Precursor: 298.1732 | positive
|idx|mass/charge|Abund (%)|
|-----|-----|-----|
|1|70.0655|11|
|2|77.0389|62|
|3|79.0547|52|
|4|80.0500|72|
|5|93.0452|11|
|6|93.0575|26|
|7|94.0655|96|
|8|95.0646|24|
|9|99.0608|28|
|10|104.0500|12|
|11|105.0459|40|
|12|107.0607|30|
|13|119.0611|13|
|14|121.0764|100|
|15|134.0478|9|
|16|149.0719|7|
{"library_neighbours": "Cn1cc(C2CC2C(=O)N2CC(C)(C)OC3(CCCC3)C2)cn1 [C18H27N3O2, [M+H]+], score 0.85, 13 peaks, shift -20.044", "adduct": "[M+H]+", "formula": "C15H21F2N3O", "precursor_ion": "C15H22F2N3O+", "fragments": "121.0764 C7H9N2+, 107.0607 C6H7N2+, 99.0608 C6H8F+, 94.0655 C6H8N+, 93.0575 C6H7N+, 80.0500 C5H6N+, 79.0547 C6H7+, 77.0389 C6H5+", "smiles": "CN(C(=O)C1CC1c1cnn(C)c1)C1CCC(F)(F)CC1", "name": "(1R,2R)-N-(4,4-difluorocyclohexyl)-N-methyl-2-(1-methyl-1H-pyrazol-4-yl)cyclopropane-1-carboxamide", "instrument": "Bruker timsTOF Pro 2", "collision_energy": "60 eV", "ccs": "182.8"}
